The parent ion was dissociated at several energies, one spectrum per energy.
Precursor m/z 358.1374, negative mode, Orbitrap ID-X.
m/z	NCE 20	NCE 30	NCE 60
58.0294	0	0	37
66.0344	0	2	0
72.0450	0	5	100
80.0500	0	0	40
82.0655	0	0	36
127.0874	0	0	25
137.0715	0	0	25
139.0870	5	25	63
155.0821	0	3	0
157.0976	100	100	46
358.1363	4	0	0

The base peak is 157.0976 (C7H13N2O2-) when the collision energy is low and 72.0450 (C3H6NO-) when it is high.
{"adduct": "[M-H]-", "fragments": "157.0976 C7H13N2O2-, 139.0870 C7H11N2O-, 137.0715 C7H9N2O-, 127.0874 C6H11N2O-, 82.0655 C5H8N-, 80.0500 C5H6N-, 72.0450 C3H6NO-, 58.0294 C2H4NO-", "formula": "C16H20F3N3O3", "smiles": "CNC(=O)CC1CN(C(=O)NCc2cccc(C(F)(F)F)c2)CC1O"}
